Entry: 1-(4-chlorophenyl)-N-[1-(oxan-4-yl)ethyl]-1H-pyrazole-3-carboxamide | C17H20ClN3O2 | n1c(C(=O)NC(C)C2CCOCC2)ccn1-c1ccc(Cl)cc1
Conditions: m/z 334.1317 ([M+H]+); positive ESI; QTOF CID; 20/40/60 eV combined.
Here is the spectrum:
- +++ 30-100%: 205.017 [C10H6ClN2O+]
- ++ 5-30%: 334.133 [C17H21ClN3O2+] 222.044 [C10H9ClN3O+] 142.053 [C9H6N2+] 113.096 [C7H13O+]
- + 0-5%: 248.060 [C12H11ClN3O+] 141.045 [C9H5N2+] 115.042 114.034 95.086 [C7H11+]
